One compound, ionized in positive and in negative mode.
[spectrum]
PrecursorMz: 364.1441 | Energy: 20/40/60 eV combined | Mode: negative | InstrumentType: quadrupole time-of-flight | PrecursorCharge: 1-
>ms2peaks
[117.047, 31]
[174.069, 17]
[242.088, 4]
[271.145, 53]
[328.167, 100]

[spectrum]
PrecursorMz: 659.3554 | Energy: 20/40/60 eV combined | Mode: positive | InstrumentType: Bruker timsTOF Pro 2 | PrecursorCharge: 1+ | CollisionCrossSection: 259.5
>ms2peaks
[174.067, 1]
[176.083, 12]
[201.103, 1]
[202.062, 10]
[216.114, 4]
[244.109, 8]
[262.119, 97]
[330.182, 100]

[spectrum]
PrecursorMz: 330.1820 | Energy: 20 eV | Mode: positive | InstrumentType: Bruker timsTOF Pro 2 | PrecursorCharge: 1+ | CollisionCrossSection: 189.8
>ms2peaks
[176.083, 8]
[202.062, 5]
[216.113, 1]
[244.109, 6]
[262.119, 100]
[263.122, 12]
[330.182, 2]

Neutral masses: 329.1747 from 364.1441 as [M+Cl]-, 329.1741 from 659.3554 as [2M+H]+, 329.1747 from 330.1820 as [M+H]+.
{"formula": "C18H23N3O3", "fragments": "from the [2M+H]+ precursor, 330.182 C18H24N3O3+; 262.119 C13H16N3O3+; 244.109 C13H14N3O2+; 202.062 C10H8N3O2+; 176.083 C9H10N3O+", "smiles": "CCC(OC1CCCC1)C(=O)Nc1cccc(-c2nnc(C)o2)c1"}
